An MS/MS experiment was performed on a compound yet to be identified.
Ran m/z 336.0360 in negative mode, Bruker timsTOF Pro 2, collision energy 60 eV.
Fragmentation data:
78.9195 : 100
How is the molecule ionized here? [M-H]-
Which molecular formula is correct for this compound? C14H16BrN3O2
Which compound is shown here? N-[1-(3-bromophenyl)-3-methyl-1H-pyrazol-5-yl]-3-methoxypropanamide
Connectivity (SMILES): COCCC(=O)Nc1cc(C)nn1-c1cccc(Br)c1
